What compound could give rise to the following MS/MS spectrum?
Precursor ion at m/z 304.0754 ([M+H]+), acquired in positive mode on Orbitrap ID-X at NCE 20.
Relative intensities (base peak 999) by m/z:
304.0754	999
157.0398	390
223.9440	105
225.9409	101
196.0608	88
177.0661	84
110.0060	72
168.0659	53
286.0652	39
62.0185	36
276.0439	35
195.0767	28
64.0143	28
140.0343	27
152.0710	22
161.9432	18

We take [M+H]+, so the intact neutral weighs 304.0754 - 1.0073 = 303.0681 Da.
Formula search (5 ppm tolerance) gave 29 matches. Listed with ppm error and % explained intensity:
C14H13N3O3S +1.2 ppm, 70%
C7H19ClN5O2PS -1.4 ppm, 58%
C8H14N7O2PS +4.6 ppm, 57%
We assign C14H13N3O3S, which fits the MS/MS peaks best (+1.2 ppm; RDBE = 10).
Fragment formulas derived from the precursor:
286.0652 C14H12N3O2S+, loss of water (H2O)
276.0439 C12H10N3O3S+, loss of ethylene (C2H4)
157.0398 C9H5N2O+, loss of C5H9NO2S
62.0185 C2H6S+, loss of C12H8N3O3
Fragment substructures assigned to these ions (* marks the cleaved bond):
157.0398 *C(=O)c1ccc2nccnc2c1
This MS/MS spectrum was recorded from O=C(c1ccc2nccnc2c1)N1CC2CC1CS2(=O)=O, which has the formula C14H13N3O3S.
